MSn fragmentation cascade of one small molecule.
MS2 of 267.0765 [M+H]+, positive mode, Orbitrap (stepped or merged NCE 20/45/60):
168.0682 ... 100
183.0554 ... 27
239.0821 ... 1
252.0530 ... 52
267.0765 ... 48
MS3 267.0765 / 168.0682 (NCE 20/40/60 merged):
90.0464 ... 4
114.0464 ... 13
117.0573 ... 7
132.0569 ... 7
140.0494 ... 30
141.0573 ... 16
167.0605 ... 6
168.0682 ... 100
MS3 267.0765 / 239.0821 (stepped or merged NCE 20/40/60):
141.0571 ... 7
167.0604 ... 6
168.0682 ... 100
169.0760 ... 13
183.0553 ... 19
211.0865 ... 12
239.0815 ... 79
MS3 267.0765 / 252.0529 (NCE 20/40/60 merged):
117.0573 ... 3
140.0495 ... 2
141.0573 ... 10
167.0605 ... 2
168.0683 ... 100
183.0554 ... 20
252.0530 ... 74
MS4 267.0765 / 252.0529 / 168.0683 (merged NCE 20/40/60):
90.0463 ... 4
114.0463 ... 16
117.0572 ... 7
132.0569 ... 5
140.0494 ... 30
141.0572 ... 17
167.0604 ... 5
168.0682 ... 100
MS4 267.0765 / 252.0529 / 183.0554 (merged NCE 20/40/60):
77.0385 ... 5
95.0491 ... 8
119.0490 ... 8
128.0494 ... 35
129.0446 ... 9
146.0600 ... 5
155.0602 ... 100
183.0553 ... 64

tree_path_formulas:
C15H11N2O3+, minus CO gives C14H11N2O2+
C15H11N2O3+, minus CH3 gives C14H8N2O3+
1. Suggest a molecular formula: C15H10N2O3
2. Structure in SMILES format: COc1c(O)c(=O)n2c3ccccc3c3ccnc1c32
3. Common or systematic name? Nigakinone
